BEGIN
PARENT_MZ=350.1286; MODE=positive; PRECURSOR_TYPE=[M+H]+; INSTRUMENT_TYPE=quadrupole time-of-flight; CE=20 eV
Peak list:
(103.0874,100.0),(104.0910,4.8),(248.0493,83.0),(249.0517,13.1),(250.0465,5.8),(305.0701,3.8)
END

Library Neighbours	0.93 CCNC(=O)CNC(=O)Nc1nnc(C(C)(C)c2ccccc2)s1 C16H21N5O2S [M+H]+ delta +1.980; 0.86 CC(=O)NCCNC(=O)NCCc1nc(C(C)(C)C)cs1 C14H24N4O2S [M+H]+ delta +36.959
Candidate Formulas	C15H19N5O3S (+1.3 ppm), C10H23NO12 (-2.0 ppm), C14H23NO7S (+5.2 ppm), C19H21ClFNO2 (-9.1 ppm); 79 CHNOPSFCl formulas within 10 ppm
Formula	C15H19N5O3S
Groups	amide; methoxy; urea; benzene ring
Smiles	CCNC(=O)CNC(=O)Nc1nnc(Cc2cccc(OC)c2)s1
